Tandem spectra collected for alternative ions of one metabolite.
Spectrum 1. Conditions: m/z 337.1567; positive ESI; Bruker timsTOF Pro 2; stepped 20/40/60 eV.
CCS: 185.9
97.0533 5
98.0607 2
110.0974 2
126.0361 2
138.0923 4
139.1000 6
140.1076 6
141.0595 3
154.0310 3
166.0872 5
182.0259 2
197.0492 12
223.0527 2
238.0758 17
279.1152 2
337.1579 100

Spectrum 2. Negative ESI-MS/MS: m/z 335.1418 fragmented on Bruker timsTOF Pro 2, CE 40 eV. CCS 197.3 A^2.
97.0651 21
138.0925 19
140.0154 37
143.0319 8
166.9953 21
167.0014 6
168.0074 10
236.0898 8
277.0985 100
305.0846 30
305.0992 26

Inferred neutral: 336.1494 from 337.1567 as [M+H]+, 336.1491 from 335.1418 as [M-H]-
FORMULA: C17H21FN2O4
FRAGMENTS: from the [M-H]- precursor, 138.0925 C8H12NO-
SMILES: COc1cc(OC)c(NC(=O)c2oc(CC(C)C)nc2C)cc1F
